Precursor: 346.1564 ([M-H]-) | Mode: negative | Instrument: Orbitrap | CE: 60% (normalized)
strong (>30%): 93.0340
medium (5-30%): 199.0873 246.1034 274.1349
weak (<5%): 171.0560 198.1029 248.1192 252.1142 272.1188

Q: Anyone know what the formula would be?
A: C21H21N3O2
Q: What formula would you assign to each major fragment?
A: 274.1349 C18H16N3-, 248.1192 C16H14N3-, 246.1034 C16H12N3-, 198.1029 C12H12N3-, 93.0340 C6H5O-
Q: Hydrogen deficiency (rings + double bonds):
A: 13
Q: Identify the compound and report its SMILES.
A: CC(Oc1ccccc1)C(=O)Nc1cccc(-c2cnc3n2CCC3)c1
